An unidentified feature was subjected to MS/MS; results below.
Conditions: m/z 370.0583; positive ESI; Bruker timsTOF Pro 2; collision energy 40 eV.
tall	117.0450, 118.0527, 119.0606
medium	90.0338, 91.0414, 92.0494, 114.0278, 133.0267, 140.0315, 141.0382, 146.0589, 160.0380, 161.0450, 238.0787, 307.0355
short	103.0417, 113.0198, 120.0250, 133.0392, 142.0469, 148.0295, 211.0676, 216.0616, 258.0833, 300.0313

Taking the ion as [M+H]+, the neutral mass is 370.0583 - 1.0073 = 369.0510 Da.
Of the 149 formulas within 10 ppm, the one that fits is C14H10F3N5O2S (+0.8 ppm, RDBE 11).
Observed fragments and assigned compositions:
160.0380 C7H5F3N+, loss of C7H6N4O2S
92.0494 C6H6N+, loss of C8H5F3N4O2S
90.0338 C6H4N+, loss of C8H7F3N4O2S
Substructures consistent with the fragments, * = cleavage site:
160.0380 *Nc1cccc(C(F)(F)F)c1
92.0494 *Nc1cccc(*)c1
90.0338 *Nc1cccc(*)c1
ID: O=S(=O)(Nc1cccc(C(F)(F)F)c1)c1cccc(-n2cnnn2)c1  FORMULA: C14H10F3N5O2S
A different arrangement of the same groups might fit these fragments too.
